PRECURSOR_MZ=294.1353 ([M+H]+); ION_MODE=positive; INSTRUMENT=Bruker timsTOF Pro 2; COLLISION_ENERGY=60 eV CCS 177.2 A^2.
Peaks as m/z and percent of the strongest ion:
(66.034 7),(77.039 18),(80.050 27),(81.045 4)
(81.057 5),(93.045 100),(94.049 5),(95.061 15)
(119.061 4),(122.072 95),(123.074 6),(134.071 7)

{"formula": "C16H15N5O", "smiles": "Cc1ccnc(N2CC(c3nc(-c4ccccc4)no3)C2)n1"}
